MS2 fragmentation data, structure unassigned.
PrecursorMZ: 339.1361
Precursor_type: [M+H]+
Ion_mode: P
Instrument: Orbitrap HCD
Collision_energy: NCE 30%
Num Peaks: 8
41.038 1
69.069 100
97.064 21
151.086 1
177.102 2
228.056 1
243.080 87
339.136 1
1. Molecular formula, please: C16H22N2O4S
2. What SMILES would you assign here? c1(NC(=O)C2CCCC2)cc(N2CCCS2(=O)=O)ccc1OC
